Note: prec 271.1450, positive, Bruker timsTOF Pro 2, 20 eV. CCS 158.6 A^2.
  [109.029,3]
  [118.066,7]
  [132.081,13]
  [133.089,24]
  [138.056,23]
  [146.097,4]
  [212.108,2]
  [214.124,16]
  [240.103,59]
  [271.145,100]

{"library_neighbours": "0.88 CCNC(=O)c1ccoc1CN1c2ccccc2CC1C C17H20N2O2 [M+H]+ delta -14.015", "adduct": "[M+H]+", "neutral_mass": "270.1368", "formula": "C16H18N2O2", "precursor_ion": "C16H19N2O2+", "fragments": "240.103 C15H14NO2+; 214.124 C14H16NO+; 146.097 C10H12N+; 138.056 C7H8NO2+; 133.089 C9H11N+; 132.081 C9H10N+; 118.066 C8H8N+; 109.029 C6H5O2+", "neutral_losses": "CH5N (methylamine) to 240.103", "groups": "amide, aniline nitrogen, benzene ring, furan", "smiles": "CNC(=O)c1occc1CN1c2ccccc2CC1C"}
